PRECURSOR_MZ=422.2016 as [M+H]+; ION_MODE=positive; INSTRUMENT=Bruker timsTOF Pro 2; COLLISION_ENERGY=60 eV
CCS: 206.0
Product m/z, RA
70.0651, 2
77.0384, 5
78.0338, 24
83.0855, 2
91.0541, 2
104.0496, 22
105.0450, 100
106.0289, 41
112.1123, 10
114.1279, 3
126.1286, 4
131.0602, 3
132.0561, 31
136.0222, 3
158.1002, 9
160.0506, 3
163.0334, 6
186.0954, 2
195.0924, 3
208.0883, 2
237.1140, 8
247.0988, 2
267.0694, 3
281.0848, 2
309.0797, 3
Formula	C23H27N5OS
Smiles	c1(-n2c(SCC(=O)N3CC(C)CC(C)C3)nnc2-c2cccnc2)ccccc1C
